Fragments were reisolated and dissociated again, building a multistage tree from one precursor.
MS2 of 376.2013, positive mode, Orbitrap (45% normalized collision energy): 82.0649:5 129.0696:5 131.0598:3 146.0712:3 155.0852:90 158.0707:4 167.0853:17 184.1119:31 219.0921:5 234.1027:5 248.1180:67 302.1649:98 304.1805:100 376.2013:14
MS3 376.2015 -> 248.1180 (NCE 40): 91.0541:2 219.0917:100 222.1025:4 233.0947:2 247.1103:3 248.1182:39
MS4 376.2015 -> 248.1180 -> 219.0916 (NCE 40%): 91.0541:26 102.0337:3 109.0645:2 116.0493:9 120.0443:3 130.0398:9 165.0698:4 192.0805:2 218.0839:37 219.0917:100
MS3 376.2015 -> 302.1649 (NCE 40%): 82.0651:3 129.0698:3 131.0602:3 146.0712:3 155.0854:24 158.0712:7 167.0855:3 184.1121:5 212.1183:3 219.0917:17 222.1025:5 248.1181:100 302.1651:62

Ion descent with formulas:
C23H26N3O2+ -(C7H12O2)-> C16H14N3+ -(CH3N)-> C15H11N2+
C23H26N3O2+ -(C3H6O2)-> C20H20N3+
{"adduct": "[M+H]+", "formula": "C23H25N3O2", "smiles": "CCOC(=O)c1nc(N2CCC(Cc3ccccc3)CC2)c2ccccc2n1", "name": "ethyl 4-(4-benzylpiperidin-1-yl)quinazoline-2-carboxylate"}
